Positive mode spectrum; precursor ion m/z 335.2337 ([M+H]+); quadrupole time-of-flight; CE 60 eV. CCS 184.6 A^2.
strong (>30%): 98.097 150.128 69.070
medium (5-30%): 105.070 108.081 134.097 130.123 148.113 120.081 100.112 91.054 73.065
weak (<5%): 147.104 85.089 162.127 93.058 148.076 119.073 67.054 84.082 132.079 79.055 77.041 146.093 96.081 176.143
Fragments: 150.128 C10H16N+, 134.097 C9H12N+, 108.081 C7H10N+, 98.097 C6H12N+, 69.070 C5H9+
Formula: C19H30N2O3
Groups: ester; amide; methoxy; secondary amine; benzene ring
Smiles: COC(=O)C(NCC(=O)Nc1c(C)cccc1C(C)C)C(C)(C)C
Name: methyl 3,3-dimethyl-2-[({[2-methyl-6-(propan-2-yl)phenyl]carbamoyl}methyl)amino]butanoate
